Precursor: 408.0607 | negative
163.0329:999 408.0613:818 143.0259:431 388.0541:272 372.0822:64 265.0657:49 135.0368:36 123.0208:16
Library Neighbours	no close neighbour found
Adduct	[M-H]-
Candidate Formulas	C15H18ClF2N3O4S (+1.3 ppm), C10H14F2N9O3PS (+8.3 ppm), C13H12FN9O4S (-9.1 ppm); 221 CHNOPSFCl formulas within 10 ppm
Formula	C15H18ClF2N3O4S
Precursor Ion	C15H17ClF2N3O4S-
Neutral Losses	FH (hydrogen fluoride) to 388.0541; ClH (hydrogen chloride) to 372.0822
Smiles	O=C(CNC(=O)c1cc(S(=O)(=O)N2CCCC2)ccc1Cl)NCC(F)F
Name	2-{[2-chloro-5-(pyrrolidine-1-sulfonyl)phenyl]formamido}-N-(2,2-difluoroethyl)acetamide
Instrument	Bruker timsTOF Pro 2
Collision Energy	20 eV
Ccs	190.3
